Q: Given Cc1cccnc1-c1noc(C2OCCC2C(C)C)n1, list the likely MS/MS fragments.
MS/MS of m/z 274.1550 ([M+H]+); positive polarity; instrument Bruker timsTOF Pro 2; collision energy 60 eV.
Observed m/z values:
strong (>30%): 83.0866 92.0503 95.0871 117.0458 119.0614
medium (5-30%): 93.0708 107.0611 134.0713
